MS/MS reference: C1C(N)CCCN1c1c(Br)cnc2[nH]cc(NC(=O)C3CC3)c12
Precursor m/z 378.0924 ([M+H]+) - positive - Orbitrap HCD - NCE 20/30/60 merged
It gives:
+++, over 30%: 69.0332, 293.0401, 361.0664 | ++, 5 to 30%: 41.0385, 185.0821, 238.9929, 265.0085, 282.1483, 378.0934 | +, up to 5%: 186.0899, 196.0869, 197.0947, 198.1026, 201.1136, 210.9741, 213.1137, 214.1213, 247.9817, 276.0132
